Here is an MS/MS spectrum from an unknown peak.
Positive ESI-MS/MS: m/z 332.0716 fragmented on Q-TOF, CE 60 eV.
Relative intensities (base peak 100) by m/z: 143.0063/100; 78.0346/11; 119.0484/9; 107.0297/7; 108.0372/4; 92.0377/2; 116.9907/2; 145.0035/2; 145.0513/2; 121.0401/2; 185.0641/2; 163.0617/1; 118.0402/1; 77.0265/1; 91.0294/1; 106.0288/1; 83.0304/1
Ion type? [M+H]+. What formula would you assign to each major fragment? 143.0063 C7H5ClF+; 108.0372 C7H5F+; 107.0297 C7H4F+. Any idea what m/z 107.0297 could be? C7H4F+. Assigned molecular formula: C15H11ClFN5O. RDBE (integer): 12. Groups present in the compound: amide, benzene ring, pyridine, aryl fluoride, aryl chloride. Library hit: N-[(3-chloro-4-fluorophenyl)methyl]-2-(1H-1,2,4-triazol-1-yl)pyridine-4-carboxamide. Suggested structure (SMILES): O=C(NCc1ccc(F)c(Cl)c1)c1ccnc(-n2cncn2)c1.
